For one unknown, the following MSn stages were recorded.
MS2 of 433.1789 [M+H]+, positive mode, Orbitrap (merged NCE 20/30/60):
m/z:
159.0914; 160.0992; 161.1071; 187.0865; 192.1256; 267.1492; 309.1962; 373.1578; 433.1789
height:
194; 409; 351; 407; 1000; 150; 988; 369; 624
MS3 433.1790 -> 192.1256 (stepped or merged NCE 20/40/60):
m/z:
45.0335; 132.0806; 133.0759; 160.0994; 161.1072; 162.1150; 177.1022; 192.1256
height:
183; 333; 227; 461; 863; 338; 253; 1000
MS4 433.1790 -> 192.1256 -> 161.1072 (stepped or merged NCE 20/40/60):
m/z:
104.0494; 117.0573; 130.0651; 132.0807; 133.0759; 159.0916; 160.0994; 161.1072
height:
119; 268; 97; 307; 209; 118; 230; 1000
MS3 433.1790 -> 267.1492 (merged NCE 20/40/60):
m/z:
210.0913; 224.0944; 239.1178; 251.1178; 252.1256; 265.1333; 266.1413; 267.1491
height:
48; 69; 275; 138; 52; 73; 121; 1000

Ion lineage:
C22H29N2O5S+ -(C11H13O4S)-> C11H16N2O+ -(CH3O)-> C10H13N2+
Formula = C22H28N2O5S
Smiles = CCCOc1ccc(S(=O)(=O)Nc2ccc3c(c2)N(C(=O)COC)CCC3)cc1C
